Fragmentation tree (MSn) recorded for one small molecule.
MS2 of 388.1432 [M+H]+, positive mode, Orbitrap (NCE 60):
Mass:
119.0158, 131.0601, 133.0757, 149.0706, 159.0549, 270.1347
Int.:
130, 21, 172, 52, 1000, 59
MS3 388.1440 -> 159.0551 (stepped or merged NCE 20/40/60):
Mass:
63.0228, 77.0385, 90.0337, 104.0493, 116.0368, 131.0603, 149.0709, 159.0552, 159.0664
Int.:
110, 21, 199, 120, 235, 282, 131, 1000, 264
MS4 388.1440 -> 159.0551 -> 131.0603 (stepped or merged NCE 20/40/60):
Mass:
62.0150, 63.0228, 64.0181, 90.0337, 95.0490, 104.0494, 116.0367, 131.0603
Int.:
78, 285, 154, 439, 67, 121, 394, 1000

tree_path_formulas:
C18H22N5O3S+ -(C9H15N3O2S)-> C9H7N2O+ -(CO)-> C8H7N2+
formula: C18H21N5O3S
smiles: Cc1nn(C2CCS(=O)(=O)C2)c(C)c1NC(=O)c1ccc2c(c1)ncn2C
